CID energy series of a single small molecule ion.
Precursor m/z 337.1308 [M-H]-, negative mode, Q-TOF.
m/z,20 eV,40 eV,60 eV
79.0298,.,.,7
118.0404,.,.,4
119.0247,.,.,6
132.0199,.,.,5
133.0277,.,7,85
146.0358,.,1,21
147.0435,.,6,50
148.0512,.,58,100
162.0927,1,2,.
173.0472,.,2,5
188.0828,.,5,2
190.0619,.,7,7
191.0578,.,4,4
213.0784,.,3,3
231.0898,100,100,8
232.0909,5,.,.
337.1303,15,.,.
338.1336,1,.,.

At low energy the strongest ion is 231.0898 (C11H11N4O2-), but at high energy 148.0512 (C7H6N3O-) outgrows it.
FORMULA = C18H18N4O3
SMILES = CC1COc2ccccc2CN1C(=O)c1cnc2c(cnn2C)c1O
